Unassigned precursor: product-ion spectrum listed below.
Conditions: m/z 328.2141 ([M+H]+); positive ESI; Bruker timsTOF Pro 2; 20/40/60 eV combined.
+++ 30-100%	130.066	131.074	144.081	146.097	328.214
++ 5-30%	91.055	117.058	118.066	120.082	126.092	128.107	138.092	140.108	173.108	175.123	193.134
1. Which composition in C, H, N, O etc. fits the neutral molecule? C18H25N5O
2. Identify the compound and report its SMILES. Cc1ccccc1-n1cc(CNCC2CN(C3CC3)CCO2)nn1
